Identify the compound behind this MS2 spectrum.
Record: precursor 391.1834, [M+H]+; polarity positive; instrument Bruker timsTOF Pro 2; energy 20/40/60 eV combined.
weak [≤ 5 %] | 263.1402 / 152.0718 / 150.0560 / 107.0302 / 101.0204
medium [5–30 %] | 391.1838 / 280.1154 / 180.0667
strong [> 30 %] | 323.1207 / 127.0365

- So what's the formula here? C21H24F2N2O3
- Molecular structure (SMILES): c1c(F)ccc(F)c1CN(C(=O)c1coc(C2CCOCC2)n1)C1CCCC1
